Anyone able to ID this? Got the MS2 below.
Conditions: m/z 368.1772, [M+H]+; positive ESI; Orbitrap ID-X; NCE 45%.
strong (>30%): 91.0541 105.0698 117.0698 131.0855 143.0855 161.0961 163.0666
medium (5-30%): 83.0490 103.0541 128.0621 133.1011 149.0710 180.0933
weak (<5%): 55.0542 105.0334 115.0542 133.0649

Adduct [M+H]+ -> M = 368.1772 - 1.0073 = 367.1699 Da
My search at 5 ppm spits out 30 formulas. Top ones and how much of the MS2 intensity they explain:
C22H26NO2P -0.5 ppm, 99%
C21H22FN3O2 +0.9 ppm, 100%
C18H23F2N3O3 -2.2 ppm, 100%
C16H23ClFN7 +3.2 ppm, 98%
C19H27FNO3P -3.6 ppm, 99%
Peak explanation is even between C21H22FN3O2 and C18H23F2N3O3. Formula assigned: C21H22FN3O2 (+0.9 ppm, RDBE 12).
Main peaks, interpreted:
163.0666 C9H8FN2+, loss of C12H15NO2
161.0961 C11H13O+, loss of C10H10FN3O
143.0855 C11H11+, loss of C10H12FN3O2
131.0855 C10H11+, loss of C11H12FN3O2
91.0541 C7H7+, loss of C14H16FN3O2
Substructures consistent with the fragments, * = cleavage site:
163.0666 *Cc1nc2cc(F)ccc2n1C
161.0961 *C1(c2ccccc2)CCOCC1
Taken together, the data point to Cn1c(CNC(=O)C2(c3ccccc3)CCOCC2)nc2cc(F)ccc21 (C21H22FN3O2).
